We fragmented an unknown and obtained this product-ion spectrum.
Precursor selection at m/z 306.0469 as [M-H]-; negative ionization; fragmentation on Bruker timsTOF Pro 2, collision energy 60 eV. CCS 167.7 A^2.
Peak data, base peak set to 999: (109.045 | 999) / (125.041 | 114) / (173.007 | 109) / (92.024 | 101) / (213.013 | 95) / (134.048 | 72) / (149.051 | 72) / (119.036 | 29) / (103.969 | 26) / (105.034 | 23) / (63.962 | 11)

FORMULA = C12H10FN5O2S
NAME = 4-fluoro-3-methyl-N-{[1,2,4]triazolo[1,5-a]pyrimidin-2-yl}benzene-1-sulfonamide
SMILES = Cc1cc(S(=O)(=O)Nc2nc3ncccn3n2)ccc1F
